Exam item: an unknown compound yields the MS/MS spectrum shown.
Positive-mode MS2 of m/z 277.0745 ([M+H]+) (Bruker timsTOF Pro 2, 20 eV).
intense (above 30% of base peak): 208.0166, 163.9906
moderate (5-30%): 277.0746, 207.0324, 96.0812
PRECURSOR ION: C14H14ClN2O2+
FORMULA: C14H13ClN2O2
GROUPS: amide; nitrile; benzene ring; morpholine; aryl chloride
SMILES: N#Cc1ccc(Cl)c(C(=O)N2CCOCC23CC3)c1
